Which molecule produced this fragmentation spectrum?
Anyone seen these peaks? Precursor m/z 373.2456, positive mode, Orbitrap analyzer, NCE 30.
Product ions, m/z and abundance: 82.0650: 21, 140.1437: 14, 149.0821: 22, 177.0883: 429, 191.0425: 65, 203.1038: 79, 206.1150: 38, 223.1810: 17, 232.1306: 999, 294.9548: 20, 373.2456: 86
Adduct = [M+H]+
Neutral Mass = 372.2386
Precursor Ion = C18H29N8O+
Formula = C18H28N8O
Rdbe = 9
Smiles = CC1CCC(NC(=O)CN2CCN(c3ncnc4c3nnn4C)CC2)CC1
